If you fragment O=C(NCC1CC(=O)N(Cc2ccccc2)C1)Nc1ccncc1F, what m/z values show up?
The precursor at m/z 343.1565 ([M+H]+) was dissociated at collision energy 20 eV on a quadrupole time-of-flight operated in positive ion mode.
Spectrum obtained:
strong (>30%): 139.031 205.134
medium (5-30%): 91.055 113.052 343.157
